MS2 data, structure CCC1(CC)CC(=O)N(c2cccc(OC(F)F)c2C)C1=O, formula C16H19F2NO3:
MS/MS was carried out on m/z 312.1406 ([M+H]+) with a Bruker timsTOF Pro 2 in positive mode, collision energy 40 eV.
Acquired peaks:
# Big peaks [>30%]
109.045 [C7H6F+],124.056 [C7H7FN+],146.060 [C9H8NO+],200.052 [C9H8F2NO2+],202.123,216.138 [C14H18NO+]
# Mid-size peaks [5-30%]
106.065 [C7H8N+],129.052 [C7H7F2+],137.048 [C7H7NO2+],160.076,172.057 [C8H8F2NO+],174.091
CCS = 166.9
